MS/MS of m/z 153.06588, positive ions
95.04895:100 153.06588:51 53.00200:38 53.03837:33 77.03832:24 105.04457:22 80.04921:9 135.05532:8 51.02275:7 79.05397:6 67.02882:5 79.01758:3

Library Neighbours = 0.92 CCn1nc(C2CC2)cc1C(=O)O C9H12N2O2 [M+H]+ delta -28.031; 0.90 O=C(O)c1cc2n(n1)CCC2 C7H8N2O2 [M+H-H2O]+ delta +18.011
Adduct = [M+H]+
Candidate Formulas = C7H8N2O2 (+0.2 ppm)
Formula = C7H8N2O2
Fragments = 135.05532 C7H7N2O+; 105.04457 C6H5N2+; 67.02882 C3H3N2+
Smiles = O=C(O)c1cc(C2CC2)[nH]n1
Instrument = Orbitrap ID-X
Collision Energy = NCE 45
